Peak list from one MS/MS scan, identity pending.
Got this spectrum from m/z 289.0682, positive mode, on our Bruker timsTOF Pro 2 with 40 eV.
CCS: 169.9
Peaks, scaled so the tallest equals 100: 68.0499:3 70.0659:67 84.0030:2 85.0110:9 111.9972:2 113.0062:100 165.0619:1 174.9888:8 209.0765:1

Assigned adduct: [M+H]+. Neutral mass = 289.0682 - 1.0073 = 288.0609 Da.
formula_candidates=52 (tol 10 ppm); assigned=C11H16N2O3S2; error=+2.4 ppm; rdbe=5
Fragment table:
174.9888 C6H7O2S2+, loss of C5H10N2O
85.0110 C4H5S+, loss of C7H12N2O3S
70.0659 C4H8N+, loss of C7H9NO3S2; pyrrolinium (proline/pyrrolidine immonium)
68.0499 C4H6N+, loss of C7H11NO3S2
Proposed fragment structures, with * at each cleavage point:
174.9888 *Cc1ccc(S(C)(=O)=O)s1
85.0110 *c1ccc(*)s1
70.0659 *C1CCCN1
68.0499 *C1CCCN1
The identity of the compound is CS(=O)(=O)c1ccc(CNC(=O)C2CCCN2)s1, formula C11H16N2O3S2.
